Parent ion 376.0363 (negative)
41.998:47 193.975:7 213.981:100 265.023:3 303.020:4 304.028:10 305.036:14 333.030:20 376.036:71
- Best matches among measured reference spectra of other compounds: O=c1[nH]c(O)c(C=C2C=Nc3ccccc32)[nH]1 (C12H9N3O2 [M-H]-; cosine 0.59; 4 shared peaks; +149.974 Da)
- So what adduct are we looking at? [M-H]-
- Formula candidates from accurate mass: C12H11ClF3N7S (-0.4 ppm), C17H10F3N3O2S (-2.7 ppm), C11H9F2N5O8 (+4.4 ppm); 87 CHNOPSFCl formulas within 5 ppm
- Identify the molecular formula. C17H10F3N3O2S
- Characteristic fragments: 41.998 = cyanate
- Top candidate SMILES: c1ccc(Cc2cc(C(F)(F)F)c3c(n2)sc2c(=O)[nH]c(=O)[nH]c23)cc1
- Which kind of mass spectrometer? Orbitrap ID-X
- Collision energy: merged NCE 20/45/60
